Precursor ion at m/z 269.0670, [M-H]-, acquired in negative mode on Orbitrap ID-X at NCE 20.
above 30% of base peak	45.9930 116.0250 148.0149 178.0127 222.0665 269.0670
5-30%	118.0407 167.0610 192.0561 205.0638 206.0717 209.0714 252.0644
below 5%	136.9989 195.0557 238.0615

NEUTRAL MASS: 270.0753
FORMULA: C13H10N4O3
RDBE: 11
CLASS: Organoheterocyclic compounds > Benzoxadiazoles
GROUPS: aniline nitrogen, nitro, benzene ring
SMILES: O=[N+]([O-])c1ccc(NCc2ccccc2)c2nonc12
